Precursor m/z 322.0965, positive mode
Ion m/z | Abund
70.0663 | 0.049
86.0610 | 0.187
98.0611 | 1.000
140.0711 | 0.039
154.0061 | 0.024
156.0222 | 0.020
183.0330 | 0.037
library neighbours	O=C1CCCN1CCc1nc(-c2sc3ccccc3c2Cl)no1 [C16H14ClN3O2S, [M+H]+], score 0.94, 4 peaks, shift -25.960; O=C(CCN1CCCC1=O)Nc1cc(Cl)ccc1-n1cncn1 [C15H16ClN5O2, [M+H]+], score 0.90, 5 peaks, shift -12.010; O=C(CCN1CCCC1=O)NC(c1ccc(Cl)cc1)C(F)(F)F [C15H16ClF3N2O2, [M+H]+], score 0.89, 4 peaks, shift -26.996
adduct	[M+H]+
candidate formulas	C15H16ClN3O3 (+3.8 ppm), C12H20Cl2F3NO (+5.7 ppm), C18H12FN3O2 (-6.6 ppm), C9H16F4N3O3P (+8.4 ppm); 64 CHNOPSFCl formulas within 10 ppm
formula	C15H16ClN3O3
precursor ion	C15H17ClN3O3+
fragments	183.0330 C8H8ClN2O+; 98.0611 C5H8NO+; 86.0610 C4H8NO+; 70.0663 C4H8N+
rdbe	9
name	1-{2-[3-(3-chloro-2-methoxyphenyl)-1,2,4-oxadiazol-5-yl]ethyl}pyrrolidin-2-one
smiles	COc1c(Cl)cccc1-c1noc(CCN2CCCC2=O)n1
instrument	Bruker timsTOF Pro 2
collision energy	40 eV
ccs	170.5
